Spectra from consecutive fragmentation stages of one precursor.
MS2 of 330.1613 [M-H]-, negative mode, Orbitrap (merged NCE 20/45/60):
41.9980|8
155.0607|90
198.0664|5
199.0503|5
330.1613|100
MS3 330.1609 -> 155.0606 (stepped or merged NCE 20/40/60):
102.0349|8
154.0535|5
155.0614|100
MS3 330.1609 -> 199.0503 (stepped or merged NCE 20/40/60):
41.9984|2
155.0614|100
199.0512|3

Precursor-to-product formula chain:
C21H20N3O- -(C11H13NO)-> C10H7N2-
Based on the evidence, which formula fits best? C21H21N3O. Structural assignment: Cc1ccc(C(C)NC(=O)c2ccc(-c3cccnc3)nc2)c(C)c1.
